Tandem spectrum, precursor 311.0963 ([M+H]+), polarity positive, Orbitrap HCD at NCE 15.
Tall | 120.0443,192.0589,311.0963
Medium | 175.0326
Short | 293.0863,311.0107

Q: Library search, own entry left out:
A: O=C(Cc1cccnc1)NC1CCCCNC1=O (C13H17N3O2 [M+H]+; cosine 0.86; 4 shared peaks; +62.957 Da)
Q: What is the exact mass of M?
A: 310.0888
Q: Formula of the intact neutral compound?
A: C16H14N4OS
Q: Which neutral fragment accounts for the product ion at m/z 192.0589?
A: C7H5NO
Q: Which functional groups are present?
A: amide, pyridine, thiophene
Q: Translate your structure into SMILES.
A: c1(-c2ccsc2)nccnc1CNC(=O)Cc1cccnc1
